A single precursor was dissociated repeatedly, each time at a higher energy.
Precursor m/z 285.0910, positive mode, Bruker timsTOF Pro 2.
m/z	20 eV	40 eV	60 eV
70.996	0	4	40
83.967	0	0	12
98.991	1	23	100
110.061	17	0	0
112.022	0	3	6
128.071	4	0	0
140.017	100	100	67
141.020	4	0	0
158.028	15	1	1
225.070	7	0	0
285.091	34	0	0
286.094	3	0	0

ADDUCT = [M+H]+
FORMULA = C12H16N2O4S
SMILES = Cc1nc(C(=O)N2CCOC(CC(=O)O)C2)c(C)s1
